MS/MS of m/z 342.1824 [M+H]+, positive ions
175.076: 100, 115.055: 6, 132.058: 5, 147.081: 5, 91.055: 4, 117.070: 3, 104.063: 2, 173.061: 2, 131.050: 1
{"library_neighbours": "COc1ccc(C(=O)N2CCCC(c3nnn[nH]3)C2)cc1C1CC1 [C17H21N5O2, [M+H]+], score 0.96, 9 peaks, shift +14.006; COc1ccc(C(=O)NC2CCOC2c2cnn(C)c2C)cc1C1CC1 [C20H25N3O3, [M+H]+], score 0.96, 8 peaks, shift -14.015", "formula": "C19H23N3O3", "fragments": "175.076 C11H11O2+; 147.081 C10H11O+; 115.055 C9H7+; 91.055 C7H7+", "diagnostic_ions": "91.055 = benzyl/tropylium", "smiles": "COc1ccc(C(=O)N2CCCC(c3nc(C)no3)C2)cc1C1CC1", "instrument": "Bruker timsTOF Pro 2", "collision_energy": "40 eV", "ccs": "184.0"}
